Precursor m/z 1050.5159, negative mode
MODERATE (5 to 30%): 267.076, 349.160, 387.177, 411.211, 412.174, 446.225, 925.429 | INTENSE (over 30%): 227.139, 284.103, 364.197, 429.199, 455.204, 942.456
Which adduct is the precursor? [M-H]-
Determine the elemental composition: C52H69N13O11
rdbe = 25
Predicted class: Organic acids and derivatives > Carboxylic acids and derivatives > Amino acids, peptides, and analogues
Canonical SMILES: CCC(C)C(NC(=O)C1CCCN1C(=O)C(Cc1cnc[nH]1)NC(=O)C(CCCCNC(=O)C(CCCN=C(N)N)NC(=O)OCc1ccccc1)NC(=O)C(Cc1ccc(O)cc1)NC(=O)c1cccnc1)C(=O)O
Which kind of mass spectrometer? Orbitrap ID-X
CE: NCE 30
